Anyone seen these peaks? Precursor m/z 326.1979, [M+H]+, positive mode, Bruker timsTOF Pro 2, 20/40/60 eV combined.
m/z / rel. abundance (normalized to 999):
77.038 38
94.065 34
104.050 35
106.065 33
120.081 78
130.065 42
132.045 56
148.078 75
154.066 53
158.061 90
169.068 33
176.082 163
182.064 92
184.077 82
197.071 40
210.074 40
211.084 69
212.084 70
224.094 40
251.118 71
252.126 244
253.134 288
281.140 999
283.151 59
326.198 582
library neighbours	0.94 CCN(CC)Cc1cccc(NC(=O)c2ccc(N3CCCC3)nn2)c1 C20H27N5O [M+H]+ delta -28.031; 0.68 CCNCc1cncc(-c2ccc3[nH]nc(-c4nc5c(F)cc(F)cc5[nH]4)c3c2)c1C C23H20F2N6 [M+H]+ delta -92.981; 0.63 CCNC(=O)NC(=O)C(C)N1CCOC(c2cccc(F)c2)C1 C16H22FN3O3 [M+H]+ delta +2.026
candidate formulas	C18H23N5O (+1.1 ppm), C14H28FNO6 (+1.7 ppm), C16H28N3O2P (-4.0 ppm), C17H27NO5 (+5.2 ppm), C15H29F2NO2S (+5.9 ppm); 22 CHNOPSFCl formulas within 10 ppm
formula	C18H23N5O
fragments	281.140 C16H17N4O+, 252.126 C14H14N5+, 176.082 C9H10N3O+, 158.061 C10H8NO+, 120.081 C8H10N+
diagnostic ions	77.038 = phenyl
smiles	CN(C)Cc1cccc(NC(=O)c2ccc(N3CCCC3)nn2)c1
